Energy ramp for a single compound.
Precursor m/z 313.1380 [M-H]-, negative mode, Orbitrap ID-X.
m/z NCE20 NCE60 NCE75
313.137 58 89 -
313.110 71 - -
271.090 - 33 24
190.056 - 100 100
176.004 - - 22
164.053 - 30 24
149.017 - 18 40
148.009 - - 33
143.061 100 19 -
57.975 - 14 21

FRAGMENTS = 271.090 C15H15N2OS-, 190.056 C10H10N2S-, 176.004 C8H4N2OS-, 164.053 C9H10NS-, 149.017 C7H5N2S-, 148.009 C7H4N2S-
FORMULA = C18H22N2OS
SMILES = CC1CCc2c(sc(NC(=O)C3CC4CCC3C4)c2C#N)C1
